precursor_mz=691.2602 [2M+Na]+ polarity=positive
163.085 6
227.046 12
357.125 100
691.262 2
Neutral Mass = 334.1351
Formula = C17H22N2O3S
Smiles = CC(C)Cc1nc(CS(=O)(=O)C2CCCc3ccccc32)no1
Instrument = Bruker timsTOF Pro 2
Collision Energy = 20 eV
Ccs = 254.4
